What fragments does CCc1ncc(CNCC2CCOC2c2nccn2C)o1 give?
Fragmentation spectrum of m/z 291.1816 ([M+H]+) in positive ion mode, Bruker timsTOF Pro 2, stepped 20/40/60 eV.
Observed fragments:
strong (> 30 %): 110.061, 153.103, 291.183
medium (5–30 %): 82.066, 107.061, 121.077, 122.085, 123.092, 135.093, 165.103, 182.129, 262.156
weak (≤ 5 %): 120.069, 151.088, 192.114, 236.140
